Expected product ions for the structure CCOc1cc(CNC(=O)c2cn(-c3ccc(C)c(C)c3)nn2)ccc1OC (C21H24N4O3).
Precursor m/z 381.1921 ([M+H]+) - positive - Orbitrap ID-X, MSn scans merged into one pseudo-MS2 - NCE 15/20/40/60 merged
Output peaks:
65.0385 9% / 66.0463 20% / 77.0385 4% <C6H5+> / 79.0541 4% <C6H7+> / 91.0541 3% <C7H7+> / 94.0412 60% <C6H6O+> / 107.0491 2% <C7H7O+> / 109.0647 3% <C7H9O+> / 115.0542 5% <C9H7+> / 117.0698 3% <C9H9+> / 122.0361 39% <C7H6O2+> / 137.0596 66% <C8H9O2+> / 143.0729 5% / 144.0806 16% / 165.0911 100% <C10H13O2+> / 172.0756 9% / 218.0923 11% / 229.1083 10% <C12H13N4O+>
